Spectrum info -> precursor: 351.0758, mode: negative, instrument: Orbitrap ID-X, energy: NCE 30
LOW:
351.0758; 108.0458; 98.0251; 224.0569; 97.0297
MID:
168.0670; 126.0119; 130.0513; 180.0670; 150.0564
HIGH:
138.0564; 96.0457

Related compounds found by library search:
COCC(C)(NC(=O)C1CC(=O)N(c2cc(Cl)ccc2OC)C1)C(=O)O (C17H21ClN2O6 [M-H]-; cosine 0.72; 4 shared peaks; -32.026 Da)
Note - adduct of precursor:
[M-H]-
Exact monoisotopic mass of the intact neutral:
352.0826
Candidate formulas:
C22H15ClF2 (+0.1 ppm), C17H12F4N2O2 (-1.2 ppm), C12H13ClF4N6 (+1.3 ppm), C16H17ClN2O5 (+1.4 ppm), C17H13ClN6O (-2.4 ppm); 63 CHNOPSFCl formulas within 5 ppm
Elemental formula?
C16H17ClN2O5
Which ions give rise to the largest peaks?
180.0670 C9H10NO3-, 168.0670 C8H10NO3-, 150.0564 C8H8NO2-, 138.0564 C7H8NO2-, 130.0513 C5H8NO3-, 126.0119 C6H5ClN-, 108.0458 C6H6NO-, 96.0457 C5H6NO-
Enter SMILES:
O=C(NC1(C(=O)O)CCOC1)C1CC(=O)N(c2ccccc2Cl)C1
